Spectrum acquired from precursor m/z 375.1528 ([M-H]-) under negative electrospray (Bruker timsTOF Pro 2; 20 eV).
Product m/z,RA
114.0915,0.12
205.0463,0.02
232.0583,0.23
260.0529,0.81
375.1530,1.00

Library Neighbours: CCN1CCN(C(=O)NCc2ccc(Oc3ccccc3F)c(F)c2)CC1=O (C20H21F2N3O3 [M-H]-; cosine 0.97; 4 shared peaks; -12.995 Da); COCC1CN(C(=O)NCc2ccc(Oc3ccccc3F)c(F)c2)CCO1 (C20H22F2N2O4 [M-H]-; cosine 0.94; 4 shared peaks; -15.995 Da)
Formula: C20H22F2N2O3
Fragments: 260.0529 C14H8F2NO2-; 232.0583 C13H8F2NO-; 114.0915 C6H12NO-
Name: 3-ethyl-N-{[3-fluoro-4-(2-fluorophenoxy)phenyl]methyl}morpholine-4-carboxamide
Smiles: CCC1COCCN1C(=O)NCc1ccc(Oc2ccccc2F)c(F)c1
